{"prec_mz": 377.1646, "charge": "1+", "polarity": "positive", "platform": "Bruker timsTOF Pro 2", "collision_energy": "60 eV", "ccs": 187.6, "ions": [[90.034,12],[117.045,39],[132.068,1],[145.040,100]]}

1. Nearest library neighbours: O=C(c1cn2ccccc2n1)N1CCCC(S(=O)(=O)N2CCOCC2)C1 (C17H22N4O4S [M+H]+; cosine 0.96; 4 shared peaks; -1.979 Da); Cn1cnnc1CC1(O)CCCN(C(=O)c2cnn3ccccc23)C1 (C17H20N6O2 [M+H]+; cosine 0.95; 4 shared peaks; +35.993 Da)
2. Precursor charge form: [M+H]+
3. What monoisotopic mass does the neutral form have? 376.1569
4. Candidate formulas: C18H24N4O3S (+1.1 ppm), C21H20F4N2 (+2.8 ppm), C18H27ClF2N2S (+5.8 ppm), C13H30FN2O5PS (-6.3 ppm); 98 CHNOPSFCl formulas within 10 ppm
5. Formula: C18H24N4O3S
6. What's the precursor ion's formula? C18H25N4O3S+
7. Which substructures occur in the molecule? amide, sulfonamide, pyridine, piperidine, imidazole
8. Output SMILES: O=C(c1cn2ccccc2n1)N1CCCC(S(=O)(=O)NC2CCCC2)C1
